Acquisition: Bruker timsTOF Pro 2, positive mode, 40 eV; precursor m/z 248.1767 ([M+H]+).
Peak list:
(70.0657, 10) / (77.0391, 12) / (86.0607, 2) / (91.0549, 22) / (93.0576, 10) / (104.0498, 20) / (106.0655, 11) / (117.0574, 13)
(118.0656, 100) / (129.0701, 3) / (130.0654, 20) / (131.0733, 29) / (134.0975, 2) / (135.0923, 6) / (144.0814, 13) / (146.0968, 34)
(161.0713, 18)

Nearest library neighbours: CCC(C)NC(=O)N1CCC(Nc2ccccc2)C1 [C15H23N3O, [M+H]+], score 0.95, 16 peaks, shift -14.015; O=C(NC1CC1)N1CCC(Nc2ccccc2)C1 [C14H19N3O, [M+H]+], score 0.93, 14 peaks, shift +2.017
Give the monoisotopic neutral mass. 247.1685
Formulas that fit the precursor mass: C11H22FN3O2 (-0.7 ppm), C13H26ClNO (-3.5 ppm), C14H21N3O (+3.9 ppm); 5 CHNOPSFCl formulas within 10 ppm
What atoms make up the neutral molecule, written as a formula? C14H21N3O
What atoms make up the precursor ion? C14H22N3O+
Main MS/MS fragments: 146.0968 C10H12N+, 131.0733 C9H9N+, 118.0656 C8H8N+, 104.0498 C7H6N+, 91.0549 C7H7+
Structural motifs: aniline nitrogen, urea, benzene ring, pyrrolidine
SMILES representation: CCCNC(=O)N1CCC(Nc2ccccc2)C1
